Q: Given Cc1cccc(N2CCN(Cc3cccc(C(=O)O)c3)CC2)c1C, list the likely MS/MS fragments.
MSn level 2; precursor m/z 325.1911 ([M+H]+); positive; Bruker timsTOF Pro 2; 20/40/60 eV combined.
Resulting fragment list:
intense, above 30% of base peak: m/z 148.1131 [C10H14N+], 325.1922 [C20H25N2O2+]
moderate, 5-30%: m/z 132.0817 [C9H10N+], 133.0891 [C9H11N+], 135.0450 [C8H7O2+], 190.1471 [C12H18N2+]
faint, below 5%: m/z 77.0396 [C6H5+], 105.0706 [C8H9+], 134.0967 [C9H12N+], 189.1393 [C12H17N2+]
